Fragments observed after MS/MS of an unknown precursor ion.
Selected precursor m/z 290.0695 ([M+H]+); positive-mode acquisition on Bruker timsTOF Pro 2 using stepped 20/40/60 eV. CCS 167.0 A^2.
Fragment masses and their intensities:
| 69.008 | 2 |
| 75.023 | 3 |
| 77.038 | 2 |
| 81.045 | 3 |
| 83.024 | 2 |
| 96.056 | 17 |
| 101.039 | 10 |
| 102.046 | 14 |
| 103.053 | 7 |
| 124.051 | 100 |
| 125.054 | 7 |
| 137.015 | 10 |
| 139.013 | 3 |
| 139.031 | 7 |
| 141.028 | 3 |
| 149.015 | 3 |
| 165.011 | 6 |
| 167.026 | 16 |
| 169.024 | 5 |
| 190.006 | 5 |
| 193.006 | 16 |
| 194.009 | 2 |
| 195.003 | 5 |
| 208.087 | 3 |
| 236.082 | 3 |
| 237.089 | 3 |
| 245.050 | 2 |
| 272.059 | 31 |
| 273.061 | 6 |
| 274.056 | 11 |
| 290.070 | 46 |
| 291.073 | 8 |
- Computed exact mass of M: 289.0618
- Proposed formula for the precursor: C14H13ClN3O2+
- Molecular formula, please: C14H12ClN3O2
- DBE: 10
- Enter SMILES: N(C(=O)c1oc2ccc(Cl)cc2c1C)c1ccn(C)n1
- Assigned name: 5-chloro-3-methyl-N-(1-methyl-1H-pyrazol-3-yl)-1-benzofuran-2-carboxamide
